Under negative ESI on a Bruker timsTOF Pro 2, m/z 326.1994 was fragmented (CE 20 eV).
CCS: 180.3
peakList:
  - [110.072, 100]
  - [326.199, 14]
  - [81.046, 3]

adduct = [M-H]-
formula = C18H25N5O
fragments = 110.072 C5H8N3-
rdbe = 9
smiles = Cc1cc(CNC(=O)NCC2CN(C)CC2c2ccccc2)[nH]n1
